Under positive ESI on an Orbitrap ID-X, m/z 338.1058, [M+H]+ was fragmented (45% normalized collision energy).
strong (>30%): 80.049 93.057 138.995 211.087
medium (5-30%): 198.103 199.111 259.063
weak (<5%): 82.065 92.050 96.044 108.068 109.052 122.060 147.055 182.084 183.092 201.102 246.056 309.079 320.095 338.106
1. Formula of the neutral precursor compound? C19H16ClN3O
2. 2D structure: c1cc(NCc2ccncc2)cc(NC(=O)c2ccccc2Cl)c1
